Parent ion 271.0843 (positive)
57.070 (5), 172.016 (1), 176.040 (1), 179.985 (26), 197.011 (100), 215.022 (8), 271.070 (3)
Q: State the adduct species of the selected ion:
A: [M+H]+
Q: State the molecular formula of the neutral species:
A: C12H15ClN2O3
Q: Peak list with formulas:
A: 215.022 C8H8ClN2O3+, 197.011 C8H6ClN2O2+, 179.985 C8H3ClNO2+
Q: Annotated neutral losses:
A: C4H8 (butene) to 215.022
Q: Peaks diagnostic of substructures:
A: 57.070 = butyl cation
Q: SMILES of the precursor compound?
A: CC(C)(C)NC(=O)Nc1ccc(Cl)c(C(=O)O)c1
Q: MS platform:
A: Orbitrap ID-X
Q: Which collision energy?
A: NCE 30
